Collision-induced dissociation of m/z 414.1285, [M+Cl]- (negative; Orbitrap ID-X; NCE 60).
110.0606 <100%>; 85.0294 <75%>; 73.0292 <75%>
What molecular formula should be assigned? C14H25N3O9. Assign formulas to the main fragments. 110.0606 C6H8NO-, 85.0294 C4H5O2-, 73.0292 C3H5O2-. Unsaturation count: 4. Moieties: carboxylic acid, alcohol, primary amine. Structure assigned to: Kasuminl. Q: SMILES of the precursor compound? CC1OC(OC2C(O)C(O)C(O)C(O)C2O)C(N)CC1N=C(N)C(=O)O. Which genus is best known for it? Streptomyces.
